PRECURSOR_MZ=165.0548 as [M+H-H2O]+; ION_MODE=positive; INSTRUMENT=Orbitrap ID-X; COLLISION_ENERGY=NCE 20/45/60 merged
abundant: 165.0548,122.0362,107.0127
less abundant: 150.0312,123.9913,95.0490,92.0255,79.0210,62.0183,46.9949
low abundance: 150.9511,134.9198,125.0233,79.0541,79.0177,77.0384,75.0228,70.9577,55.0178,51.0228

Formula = C9H10O4
Fragments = 150.0312 C8H6O3+, 125.0233 C6H5O3+, 122.0362 C7H6O2+, 107.0127 C6H3O2+, 95.0490 C6H7O+, 92.0255 C6H4O+, 77.0384 C6H5+, 75.0228 C6H3+
Rdbe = 5
Class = Benzenoids > Benzene and substituted derivatives > Benzoic acids and derivatives
Np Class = Shikimates and Phenylpropanoids; Phenolic acids (C6-C1); Simple phenolic acids
Smiles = COc1cccc(OC)c1C(=O)O
Name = 2,6-DIMETHOXYBENZOIC ACID
Reported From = Molineria capitulata, Curculigo orchioides
